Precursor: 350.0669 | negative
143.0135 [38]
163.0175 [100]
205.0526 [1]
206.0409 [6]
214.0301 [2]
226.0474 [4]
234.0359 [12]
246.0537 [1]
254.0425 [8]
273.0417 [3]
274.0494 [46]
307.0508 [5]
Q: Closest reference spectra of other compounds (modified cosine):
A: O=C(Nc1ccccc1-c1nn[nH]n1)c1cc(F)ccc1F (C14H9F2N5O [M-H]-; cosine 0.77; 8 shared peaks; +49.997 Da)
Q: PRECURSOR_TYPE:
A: [M-H]-
Q: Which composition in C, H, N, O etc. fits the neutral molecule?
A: C15H9F4N5O
Q: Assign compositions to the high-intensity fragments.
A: 163.0175 C7H3F4-
Q: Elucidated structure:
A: O=C(Nc1ccccc1-c1nn[nH]n1)c1cccc(C(F)(F)F)c1F
Q: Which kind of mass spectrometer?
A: Bruker timsTOF Pro 2
Q: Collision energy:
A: 40 eV
Q: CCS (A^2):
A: 172.2
